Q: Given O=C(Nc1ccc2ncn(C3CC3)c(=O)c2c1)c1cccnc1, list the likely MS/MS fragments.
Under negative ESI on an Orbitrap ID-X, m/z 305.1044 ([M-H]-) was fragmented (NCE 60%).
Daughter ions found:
{41.9980; 26.6 | 78.0343; 4.1 | 92.0500; 2.1 | 157.0273; 2.7 | 158.0352; 2.1 | 185.0223; 10.4 | 186.0301; 100.0 | 226.0611; 4.2 | 247.0616; 2.0 | 263.0566; 4.5 | 264.0642; 2.2 | 305.1043; 3.7}
